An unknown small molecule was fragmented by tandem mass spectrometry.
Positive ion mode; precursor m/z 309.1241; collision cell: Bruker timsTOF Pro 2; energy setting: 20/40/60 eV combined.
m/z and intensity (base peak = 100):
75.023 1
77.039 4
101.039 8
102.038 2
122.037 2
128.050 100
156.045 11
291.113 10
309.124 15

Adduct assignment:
[M+H]+
State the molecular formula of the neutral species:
C18H16N2O3
Proposed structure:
COc1cc(NC(=O)c2nccc3ccccc23)cc(OC)c1
